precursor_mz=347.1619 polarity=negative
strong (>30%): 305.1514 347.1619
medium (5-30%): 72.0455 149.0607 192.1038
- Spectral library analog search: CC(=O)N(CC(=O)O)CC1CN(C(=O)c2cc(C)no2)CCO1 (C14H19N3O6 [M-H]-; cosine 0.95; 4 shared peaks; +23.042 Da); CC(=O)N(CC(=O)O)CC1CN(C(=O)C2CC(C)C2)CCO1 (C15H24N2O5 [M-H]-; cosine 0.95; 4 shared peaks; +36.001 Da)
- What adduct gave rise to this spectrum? [M-H]-
- Candidate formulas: C10H26ClFN6O4 (+1.1 ppm), C18H24N2O5 (+1.9 ppm), C18H24F4O2 (-5.9 ppm), C8H26Cl2N10O (+6.8 ppm); 54 CHNOPSFCl formulas within 10 ppm
- Empirical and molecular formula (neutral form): C18H24N2O5
- Major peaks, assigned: 305.1514 C16H21N2O4-, 192.1038 C11H14NO2-, 72.0455 C3H6NO-
- Which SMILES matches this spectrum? CCc1ccccc1C(=O)N1CCOC(CN(CC(=O)O)C(C)=O)C1
- Instrument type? Bruker timsTOF Pro 2
- Energy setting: 20 eV
- CCS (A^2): 179.6
